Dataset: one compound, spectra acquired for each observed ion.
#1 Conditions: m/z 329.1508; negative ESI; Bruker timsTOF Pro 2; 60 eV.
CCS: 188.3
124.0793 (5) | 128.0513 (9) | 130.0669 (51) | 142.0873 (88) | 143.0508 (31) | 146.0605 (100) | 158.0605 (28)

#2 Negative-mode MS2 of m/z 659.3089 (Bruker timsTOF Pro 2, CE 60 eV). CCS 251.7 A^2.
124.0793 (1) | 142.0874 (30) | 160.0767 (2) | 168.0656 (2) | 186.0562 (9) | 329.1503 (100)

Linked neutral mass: 330.1581 from 329.1508 as [M-H]-; 330.1581 from 659.3089 as [2M-H]-
1. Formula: C18H22N2O4
2. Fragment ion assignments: from the [2M-H]- precursor, 329.1503 C18H21N2O4-; 186.0562 C11H8NO2-; 142.0874 C7H12NO2-
3. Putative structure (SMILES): O=C(CN1C(=O)CCc2ccccc21)NC1CCC(C(=O)O)CC1
4. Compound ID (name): 4-[2-(2-oxo-1,2,3,4-tetrahydroquinolin-1-yl)acetamido]cyclohexane-1-carboxylic acid
